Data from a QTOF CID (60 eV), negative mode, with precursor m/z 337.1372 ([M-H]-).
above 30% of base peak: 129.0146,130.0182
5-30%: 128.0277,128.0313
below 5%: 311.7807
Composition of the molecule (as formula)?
C17H20F2N2O3
Putative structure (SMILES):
C1CC(=O)NC(C(=O)NC2CCCC2Oc2cc(F)cc(F)c2)C1
Chemical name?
(2R)-N-[(1RS,2SR)-2-(3,5-difluorophenoxy)cyclopentyl]-6-oxopiperidine-2-carboxamide
